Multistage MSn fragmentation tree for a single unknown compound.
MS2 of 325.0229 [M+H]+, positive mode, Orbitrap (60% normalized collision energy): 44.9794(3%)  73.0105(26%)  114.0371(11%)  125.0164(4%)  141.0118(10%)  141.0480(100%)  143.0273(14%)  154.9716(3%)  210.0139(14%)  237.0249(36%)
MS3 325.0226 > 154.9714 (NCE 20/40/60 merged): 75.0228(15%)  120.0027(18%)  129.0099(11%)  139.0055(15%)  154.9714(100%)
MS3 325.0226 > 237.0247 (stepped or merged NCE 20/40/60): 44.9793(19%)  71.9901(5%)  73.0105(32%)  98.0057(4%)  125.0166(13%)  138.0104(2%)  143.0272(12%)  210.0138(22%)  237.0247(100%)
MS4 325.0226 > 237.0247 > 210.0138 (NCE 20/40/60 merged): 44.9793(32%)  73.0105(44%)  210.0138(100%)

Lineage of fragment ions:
C14H14ClN2OS2+ -(C7H10N2OS)-> C7H4ClS+
C14H14ClN2OS2+ -(C3H4OS)-> C11H10ClN2S+ -(CHN)-> C10H9ClNS+
State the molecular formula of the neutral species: C14H13ClN2OS2
SMILES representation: Cc1cnc(N2C(=O)C(C)SC2c2ccc(Cl)cc2)s1
